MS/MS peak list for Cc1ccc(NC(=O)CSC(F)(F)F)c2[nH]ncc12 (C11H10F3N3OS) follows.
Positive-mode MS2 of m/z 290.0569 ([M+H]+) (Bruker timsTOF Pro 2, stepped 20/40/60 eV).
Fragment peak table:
strong (>30%): 272.0471 202.0442 170.0720 290.0579 148.0876 252.0410 104.0499
medium (5-30%): 158.0720 114.9829 68.9948 131.0610 163.0331 143.0609 144.0666 119.0613 157.0641 133.0640 147.0795 146.0720 116.0498
CCS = 158.1
